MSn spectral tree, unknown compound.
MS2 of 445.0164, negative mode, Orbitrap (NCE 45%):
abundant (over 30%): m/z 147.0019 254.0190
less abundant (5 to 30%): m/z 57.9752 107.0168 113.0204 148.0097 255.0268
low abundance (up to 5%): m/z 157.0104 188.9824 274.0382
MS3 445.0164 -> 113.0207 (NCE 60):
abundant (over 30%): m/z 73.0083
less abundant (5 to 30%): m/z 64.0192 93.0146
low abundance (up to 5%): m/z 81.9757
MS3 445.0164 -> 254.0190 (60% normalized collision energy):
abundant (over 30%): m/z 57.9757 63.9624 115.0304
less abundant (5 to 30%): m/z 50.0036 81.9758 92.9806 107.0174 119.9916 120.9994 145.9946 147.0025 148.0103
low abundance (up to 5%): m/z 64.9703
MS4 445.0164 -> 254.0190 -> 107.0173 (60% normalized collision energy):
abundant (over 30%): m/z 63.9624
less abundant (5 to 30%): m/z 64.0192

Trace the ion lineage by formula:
C17H15F2N2O4S3- -(C11H12N2O4S3)-> C6H3F2-
C17H15F2N2O4S3- -(C7H5F2O2S)-> C10H10N2O2S2- -(C7H3N2S)-> C3H7O2S-
ADDUCT	[M-H]-
FORMULA	C17H16F2N2O4S3
NAME	1-(3,5-DIFLUOROPHENYL)-N-[2-(PROPANE-1-SULFONYL)-1,3-BENZOTHIAZOL-6-YL]METHANESULFONAMIDE
SMILES	S(=O)(=O)(CCC)c1nc2ccc(NS(=O)(=O)Cc3cc(F)cc(F)c3)cc2s1
